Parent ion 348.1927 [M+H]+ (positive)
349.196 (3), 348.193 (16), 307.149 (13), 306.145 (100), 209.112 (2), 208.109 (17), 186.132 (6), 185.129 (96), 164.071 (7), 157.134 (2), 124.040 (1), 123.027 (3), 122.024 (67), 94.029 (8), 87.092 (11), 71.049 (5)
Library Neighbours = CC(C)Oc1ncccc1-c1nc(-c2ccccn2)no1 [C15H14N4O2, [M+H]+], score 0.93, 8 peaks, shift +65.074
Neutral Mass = 347.1845
Candidate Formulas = C10H27ClFN7O3 (+1.8 ppm), C21H24F3N (-1.9 ppm), C18H25N3O4 (+2.6 ppm), C12H26N7O3P (+5.6 ppm), C18H28ClF2NO (+7.7 ppm); 35 CHNOPSFCl formulas within 10 ppm
Formula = C18H25N3O4
Smiles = CC(C)Oc1ccc(C(=O)N2CCN(C(=O)C3CCCO3)CC2)cn1
Instrument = Bruker timsTOF Pro 2
Collision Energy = 20/40/60 eV combined
Ccs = 186.4
